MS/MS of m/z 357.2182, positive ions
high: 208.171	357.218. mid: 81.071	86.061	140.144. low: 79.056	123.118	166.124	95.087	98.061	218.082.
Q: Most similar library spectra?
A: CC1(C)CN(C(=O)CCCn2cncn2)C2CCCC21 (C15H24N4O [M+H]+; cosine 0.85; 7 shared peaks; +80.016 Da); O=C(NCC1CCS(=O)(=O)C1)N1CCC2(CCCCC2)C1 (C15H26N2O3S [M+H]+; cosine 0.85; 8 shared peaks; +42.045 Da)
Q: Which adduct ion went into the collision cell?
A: [M+H]+
Q: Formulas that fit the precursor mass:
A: C16H31F3N2OS (0.0 ppm), C21H28N2O3 (+2.6 ppm), C10H28N8O6 (-6.3 ppm); 41 CHNOPSFCl formulas within 10 ppm
Q: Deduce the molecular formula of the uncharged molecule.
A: C21H28N2O3
Q: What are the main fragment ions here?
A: 208.171 C13H22NO+, 86.061 C4H8NO+, 81.071 C6H9+
Q: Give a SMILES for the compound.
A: COc1cc(C#N)ccc1OCCCC(=O)N1CCCC2CCCCC21
Q: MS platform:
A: Bruker timsTOF Pro 2
Q: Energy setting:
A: stepped 20/40/60 eV
Q: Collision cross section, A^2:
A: 193.7
